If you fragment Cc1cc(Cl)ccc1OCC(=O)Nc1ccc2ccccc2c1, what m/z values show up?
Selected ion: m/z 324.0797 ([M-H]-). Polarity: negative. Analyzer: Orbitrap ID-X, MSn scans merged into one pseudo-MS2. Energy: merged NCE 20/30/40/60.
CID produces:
m/z & Intensität & Zuordnung \\
115.0555 & 0.07 &  \\
141.0112 & 1.00 & C7H6ClO- \\
142.0662 & 0.03 & C10H8N- \\
143.0502 & 0.25 &  \\
266.0740 & 0.54 & C17H13ClN- \\
324.0788 & 0.15 & C19H15ClNO2- \\
